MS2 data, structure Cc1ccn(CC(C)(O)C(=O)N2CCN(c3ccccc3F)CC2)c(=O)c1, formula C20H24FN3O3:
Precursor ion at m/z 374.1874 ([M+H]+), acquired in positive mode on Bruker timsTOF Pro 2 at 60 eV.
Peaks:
110.0603 [100](C6H8NO+) 166.0868 [97](C9H12NO2+) 92.0496 [13](C6H6N+) 123.0683 [10](C7H9NO+) 124.0753 [7](C7H10NO+) 94.0654 [5](C6H8N+) 148.0758 [4](C9H10NO+) 95.0727 [3](C6H9N+) 138.0713 [2](C8H9FN+)
